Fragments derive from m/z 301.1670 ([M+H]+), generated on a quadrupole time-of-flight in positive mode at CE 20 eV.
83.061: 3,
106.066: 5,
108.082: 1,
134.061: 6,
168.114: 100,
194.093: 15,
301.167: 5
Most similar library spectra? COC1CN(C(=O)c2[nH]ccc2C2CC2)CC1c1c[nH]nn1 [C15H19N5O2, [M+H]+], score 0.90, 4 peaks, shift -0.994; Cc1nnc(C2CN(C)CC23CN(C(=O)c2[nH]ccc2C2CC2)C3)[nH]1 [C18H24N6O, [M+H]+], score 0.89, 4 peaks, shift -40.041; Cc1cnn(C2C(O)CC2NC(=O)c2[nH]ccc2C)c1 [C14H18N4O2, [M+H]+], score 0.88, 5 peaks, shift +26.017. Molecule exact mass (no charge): 300.1586. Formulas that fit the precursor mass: C14H25N2O3P (-1.9 ppm), C16H20N4O2 (+3.7 ppm), C11H18F2N8 (-8.4 ppm), C9H17FN10O (+8.8 ppm), C21H20N2 (-9.7 ppm); 25 CHNOPSFCl formulas within 10 ppm. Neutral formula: C16H20N4O2. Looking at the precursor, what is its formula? C16H21N4O2+. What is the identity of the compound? 3-cyclopropyl-N-[(1S,2R,3R)-3-hydroxy-2-(4-methyl-1H-pyrazol-1-yl)cyclobutyl]-1H-pyrrole-2-carboxamide. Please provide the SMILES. Cc1cnn(C2C(O)CC2NC(=O)c2[nH]ccc2C2CC2)c1.
